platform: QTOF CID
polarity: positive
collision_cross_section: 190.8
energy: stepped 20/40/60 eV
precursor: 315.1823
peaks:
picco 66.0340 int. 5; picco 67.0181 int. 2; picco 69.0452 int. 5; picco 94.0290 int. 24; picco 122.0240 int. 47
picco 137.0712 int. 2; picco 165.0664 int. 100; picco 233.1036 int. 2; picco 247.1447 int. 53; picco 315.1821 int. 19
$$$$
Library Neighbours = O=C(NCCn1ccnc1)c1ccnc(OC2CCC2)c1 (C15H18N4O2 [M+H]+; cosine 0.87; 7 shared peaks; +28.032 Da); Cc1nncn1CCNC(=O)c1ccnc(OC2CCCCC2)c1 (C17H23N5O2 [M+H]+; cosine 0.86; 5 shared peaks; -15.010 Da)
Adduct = [M+H]+
Candidate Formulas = C11H28Cl2N6 (-0.7 ppm), C17H22N4O2 (+2.4 ppm), C14H26ClF3N2 (+4.3 ppm), C16H26O6 (+6.6 ppm); 28 CHNOPSFCl formulas within 10 ppm
Formula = C17H22N4O2
Groups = amide, pyridine, imidazole
Smiles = O=C(NCCn1ccnc1)c1ccnc(OC2CCCCC2)c1
